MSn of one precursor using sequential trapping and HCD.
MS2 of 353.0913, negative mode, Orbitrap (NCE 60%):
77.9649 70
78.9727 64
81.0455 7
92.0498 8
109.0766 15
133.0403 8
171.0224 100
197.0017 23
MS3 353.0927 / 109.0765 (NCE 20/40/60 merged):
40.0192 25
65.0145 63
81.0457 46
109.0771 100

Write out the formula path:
C14H17N4O5S-, minus C8H8N2O5S gives C6H9N2-
Name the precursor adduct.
[M+HCOO]-
Formula:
C13H16N4O3S
Connectivity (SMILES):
CCn1ncc(C(=O)Nc2ccc(S(N)(=O)=O)cc2)c1C
